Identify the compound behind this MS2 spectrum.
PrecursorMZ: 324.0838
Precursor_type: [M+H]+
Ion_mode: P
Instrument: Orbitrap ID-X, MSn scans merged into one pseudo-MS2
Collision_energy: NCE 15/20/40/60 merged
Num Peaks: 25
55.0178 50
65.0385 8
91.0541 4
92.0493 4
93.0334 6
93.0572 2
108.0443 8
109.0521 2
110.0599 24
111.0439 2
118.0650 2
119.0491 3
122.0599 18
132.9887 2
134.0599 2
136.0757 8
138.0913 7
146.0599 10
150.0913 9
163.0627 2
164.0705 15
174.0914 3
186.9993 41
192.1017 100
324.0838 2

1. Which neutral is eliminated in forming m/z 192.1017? C3H4N2S2
2. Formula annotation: C14H17N3O2S2
3. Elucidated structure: CCOc1ccc(NC(=O)CCSc2nnc(C)s2)cc1
